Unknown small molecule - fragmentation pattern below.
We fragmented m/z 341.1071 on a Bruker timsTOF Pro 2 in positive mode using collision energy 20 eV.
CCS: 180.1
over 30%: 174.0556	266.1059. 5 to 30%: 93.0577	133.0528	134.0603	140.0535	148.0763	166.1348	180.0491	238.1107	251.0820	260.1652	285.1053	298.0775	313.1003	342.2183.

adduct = [M+H]+
formula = C17H16N4O2S
smiles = COc1ccc(-n2cc(C(=O)Nc3cccc(SC)c3)nn2)cc1
name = 1-(4-methoxyphenyl)-N-[3-(methylsulfanyl)phenyl]-1H-1,2,3-triazole-4-carboxamide
